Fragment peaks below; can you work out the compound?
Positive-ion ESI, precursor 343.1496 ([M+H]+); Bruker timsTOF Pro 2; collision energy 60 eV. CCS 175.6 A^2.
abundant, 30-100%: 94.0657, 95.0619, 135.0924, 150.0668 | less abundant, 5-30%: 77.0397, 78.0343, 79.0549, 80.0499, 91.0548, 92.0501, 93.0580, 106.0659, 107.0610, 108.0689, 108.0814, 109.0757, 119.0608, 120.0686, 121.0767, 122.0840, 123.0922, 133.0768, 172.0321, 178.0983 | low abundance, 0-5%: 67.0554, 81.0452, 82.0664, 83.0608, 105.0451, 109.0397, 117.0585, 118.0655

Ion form [M+H]+; neutral M computed as 343.1496 - 1.0073 = 342.1423.
Of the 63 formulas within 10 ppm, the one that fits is C14H17F3N6O (+2.1 ppm, RDBE 8).
What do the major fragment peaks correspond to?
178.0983 C9H12N3O+, loss of C5H6F3N3
172.0321 C6H4F2N3O+, loss of C8H14FN3
150.0668 C7H8N3O+, loss of C7H10F3N3
123.0922 C7H11N2+, loss of C7H7F3N4O
119.0608 C7H7N2+, loss of C7H11F3N4O
Explained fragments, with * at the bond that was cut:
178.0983 *C(=O)NCc1cc(C2CC2)nn1C
123.0922 *c1cc(C2CC2)nn1C
119.0608 *c1cc(C2CC2)nn1C
Conclusion: 1-[(3-cyclopropyl-1-methyl-1H-pyrazol-5-yl)methyl]-3-[1-methyl-3-(trifluoromethyl)-1H-pyrazol-4-yl]urea, C14H17F3N6O, Cn1cc(NC(=O)NCc2cc(C3CC3)nn2C)c(C(F)(F)F)n1.
